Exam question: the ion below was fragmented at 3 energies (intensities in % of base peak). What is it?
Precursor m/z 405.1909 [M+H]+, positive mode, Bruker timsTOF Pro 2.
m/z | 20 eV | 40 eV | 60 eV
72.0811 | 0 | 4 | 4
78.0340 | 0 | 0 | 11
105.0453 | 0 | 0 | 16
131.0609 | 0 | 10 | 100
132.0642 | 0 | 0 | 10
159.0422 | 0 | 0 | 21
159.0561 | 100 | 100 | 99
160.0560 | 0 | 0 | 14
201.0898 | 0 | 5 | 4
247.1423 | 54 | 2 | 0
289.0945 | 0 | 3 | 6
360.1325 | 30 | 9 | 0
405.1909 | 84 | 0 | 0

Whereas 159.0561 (C9H7N2O+) is the most intense fragment under gentle conditions, 131.0609 (C8H7N2+) prevails under harsh ones.
formula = C21H23F3N4O
smiles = CN(C)CCN(Cc1ccc(C(F)(F)F)cc1)C(=O)Cc1cn2ccccc2n1
